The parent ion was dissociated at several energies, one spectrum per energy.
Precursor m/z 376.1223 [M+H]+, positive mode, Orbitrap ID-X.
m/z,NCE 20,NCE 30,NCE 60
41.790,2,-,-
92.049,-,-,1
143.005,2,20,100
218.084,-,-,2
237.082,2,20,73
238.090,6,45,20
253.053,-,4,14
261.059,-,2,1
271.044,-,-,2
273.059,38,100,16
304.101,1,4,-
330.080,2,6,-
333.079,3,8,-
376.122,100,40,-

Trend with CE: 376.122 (C19H20ClFN3O2+) dominant early, 143.005 (C7H5ClF+) dominant late.
Exercise: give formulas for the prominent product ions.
273.059 C15H11ClFN2+; 253.053 C15H10ClN2+; 238.090 C15H11FN2+; 237.082 C15H10FN2+; 143.005 C7H5ClF+
Which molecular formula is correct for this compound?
C19H19ClFN3O2
SMILES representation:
CCOC(=O)N(C)Cc1nc2ccccc2n1Cc1c(F)cccc1Cl
